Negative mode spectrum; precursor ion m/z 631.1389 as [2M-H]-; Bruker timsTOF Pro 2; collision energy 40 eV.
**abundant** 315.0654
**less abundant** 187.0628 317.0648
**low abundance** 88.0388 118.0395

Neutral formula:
C15H13ClN4O2
Unsaturation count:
11
Structure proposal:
N#Cc1ccc(NCCNC(=O)c2cc(O)ccc2Cl)nc1
